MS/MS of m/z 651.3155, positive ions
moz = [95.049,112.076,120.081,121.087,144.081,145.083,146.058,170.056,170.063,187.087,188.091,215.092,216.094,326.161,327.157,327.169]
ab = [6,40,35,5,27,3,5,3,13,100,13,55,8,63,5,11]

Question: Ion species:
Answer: [2M+H]+
Question: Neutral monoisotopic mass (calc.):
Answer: 325.1539
Question: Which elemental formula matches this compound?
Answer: C17H19N5O2
Question: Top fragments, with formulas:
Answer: 326.161 C17H20N5O2+, 215.092 C11H11N4O+, 144.081 C10H10N+, 120.081 C8H10N+, 112.076 C6H10NO+
Question: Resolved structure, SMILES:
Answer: CC(NC(=O)C=C1CCC1)c1ccc(-n2cc(C(N)=O)nn2)cc1
Question: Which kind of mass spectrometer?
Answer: Bruker timsTOF Pro 2
Question: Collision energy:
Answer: 40 eV
Question: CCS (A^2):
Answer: 256.6
